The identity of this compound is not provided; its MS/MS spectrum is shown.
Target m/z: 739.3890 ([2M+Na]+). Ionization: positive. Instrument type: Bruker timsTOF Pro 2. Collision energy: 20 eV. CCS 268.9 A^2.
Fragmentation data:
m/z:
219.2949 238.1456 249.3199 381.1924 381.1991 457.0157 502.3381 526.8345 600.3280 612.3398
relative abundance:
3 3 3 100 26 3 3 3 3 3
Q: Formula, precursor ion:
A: C38H52N8NaO6+
Q: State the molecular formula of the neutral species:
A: C19H26N4O3
Q: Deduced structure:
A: Cc1cc(C)cc(OCC(=O)NCC2CC(c3nncn3C)CC2O)c1
